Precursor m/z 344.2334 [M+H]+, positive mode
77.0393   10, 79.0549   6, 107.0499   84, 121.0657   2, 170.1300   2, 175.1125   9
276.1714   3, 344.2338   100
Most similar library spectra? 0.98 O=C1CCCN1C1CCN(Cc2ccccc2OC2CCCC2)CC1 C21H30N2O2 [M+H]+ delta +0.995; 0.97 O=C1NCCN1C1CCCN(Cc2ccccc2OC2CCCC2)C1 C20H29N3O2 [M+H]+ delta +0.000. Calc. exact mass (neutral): 343.2260. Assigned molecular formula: C20H29N3O2. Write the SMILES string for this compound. O=C1NCCN1C1CCN(Cc2ccccc2OC2CCCC2)CC1. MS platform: Bruker timsTOF Pro 2. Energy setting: stepped 20/40/60 eV. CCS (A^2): 182.6.
